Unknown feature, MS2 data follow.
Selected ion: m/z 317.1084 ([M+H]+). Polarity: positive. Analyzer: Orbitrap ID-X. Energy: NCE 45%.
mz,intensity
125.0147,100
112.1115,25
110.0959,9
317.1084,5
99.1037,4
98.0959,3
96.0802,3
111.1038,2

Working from [M+H]+: M = 317.1084 - 1.0073 = 316.1011 Da.
Mass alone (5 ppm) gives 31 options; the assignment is C14H21ClN2O2S, error -0.3 ppm, RDBE 5.
Main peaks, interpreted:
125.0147 C7H6Cl+, loss of C7H16N2O2S; chlorobenzyl
112.1115 C7H14N+, loss of C7H8ClNO2S
110.0959 C7H12N+, loss of C7H10ClNO2S
99.1037 C6H13N+, loss of C8H9ClNO2S
The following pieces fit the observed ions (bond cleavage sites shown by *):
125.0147 *Cc1ccccc1Cl
112.1115 *CC1CCN(C)CC1
110.0959 *CC1CCN(C)CC1
99.1037 *C1CCN(C)CC1
Verdict: CN1CCC(CNS(=O)(=O)Cc2ccccc2Cl)CC1 (formula C14H21ClN2O2S).
